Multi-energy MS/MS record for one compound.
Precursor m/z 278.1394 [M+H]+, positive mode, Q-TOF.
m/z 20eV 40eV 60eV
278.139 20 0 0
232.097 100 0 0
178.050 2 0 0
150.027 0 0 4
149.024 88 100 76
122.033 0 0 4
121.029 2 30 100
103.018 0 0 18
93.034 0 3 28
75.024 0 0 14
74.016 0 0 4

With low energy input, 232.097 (C13H14NO3+) is the prominent product ion; with high energy input, 121.029 (C7H5O2+) is.
Fragments	232.097 C13H14NO3+, 149.024 C8H5O3+, 121.029 C7H5O2+, 103.018 C7H3O+, 93.034 C6H5O+, 75.024 C6H3+
Formula	C15H19NO4
Smiles	C1(OCC)CCN(C(=O)c2ccc(C(=O)O)cc2)CC1
Name	4-(4-ethoxypiperidine-1-carbonyl)benzoic acid
